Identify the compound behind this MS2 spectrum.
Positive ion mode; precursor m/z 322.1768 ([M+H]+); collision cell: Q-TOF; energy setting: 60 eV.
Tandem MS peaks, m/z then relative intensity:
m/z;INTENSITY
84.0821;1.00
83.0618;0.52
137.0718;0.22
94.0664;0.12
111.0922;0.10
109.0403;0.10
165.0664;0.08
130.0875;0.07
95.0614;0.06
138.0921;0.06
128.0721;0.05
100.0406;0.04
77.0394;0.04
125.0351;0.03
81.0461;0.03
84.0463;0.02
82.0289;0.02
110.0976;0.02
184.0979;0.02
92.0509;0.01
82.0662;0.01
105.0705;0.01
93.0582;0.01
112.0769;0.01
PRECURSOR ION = C16H24N3O4+
DIAGNOSTIC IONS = 84.0821 = tetrahydropyridinium (piperidine type)
FORMULA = C16H23N3O4
GROUPS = carboxylic acid, amide, piperidine
SMILES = O=C(O)C1CCCCN1C(=O)CCc1nc(C2CCCC2)no1
